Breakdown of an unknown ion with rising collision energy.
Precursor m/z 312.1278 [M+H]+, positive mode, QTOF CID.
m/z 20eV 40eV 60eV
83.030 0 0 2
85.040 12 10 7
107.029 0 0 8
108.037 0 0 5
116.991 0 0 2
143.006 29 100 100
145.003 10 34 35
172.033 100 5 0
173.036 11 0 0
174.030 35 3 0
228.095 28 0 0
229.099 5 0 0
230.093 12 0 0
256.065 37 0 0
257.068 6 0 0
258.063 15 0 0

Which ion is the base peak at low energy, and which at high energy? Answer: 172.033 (C8H8ClFN+) and 143.006 (C7H5ClF+), respectively.
Question: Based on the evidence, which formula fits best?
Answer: C15H19ClFN3O
Question: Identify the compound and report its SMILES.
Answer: Cc1nnc(CN(Cc2ccc(Cl)cc2F)C(C)(C)C)o1
Question: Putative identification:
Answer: tert-butyl[(4-chloro-2-fluorophenyl)methyl][(5-methyl-1,3,4-oxadiazol-2-yl)methyl]amine
